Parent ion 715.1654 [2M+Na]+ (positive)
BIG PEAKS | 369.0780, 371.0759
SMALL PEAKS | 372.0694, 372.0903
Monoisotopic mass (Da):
346.0884
Which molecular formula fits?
C18H16ClFN2O2
Instrument:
Bruker timsTOF Pro 2
Collision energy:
stepped 20/40/60 eV
Collision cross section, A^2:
251.7
